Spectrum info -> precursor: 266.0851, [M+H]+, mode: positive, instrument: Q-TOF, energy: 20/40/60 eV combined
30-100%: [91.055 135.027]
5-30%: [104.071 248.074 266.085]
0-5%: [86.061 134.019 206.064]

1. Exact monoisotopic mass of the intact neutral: 265.0773
2. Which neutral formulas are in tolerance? C13H13ClFN3 (-1.4 ppm), C13H15NO3S (+2.1 ppm), C6H15F3N3O3P (-9.4 ppm), C5H14ClF2N5O3 (+9.4 ppm); 20 CHNOPSFCl formulas within 10 ppm
3. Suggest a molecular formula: C13H15NO3S
4. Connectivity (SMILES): CN(CCC(=O)O)C(=O)C1CSc2ccccc21
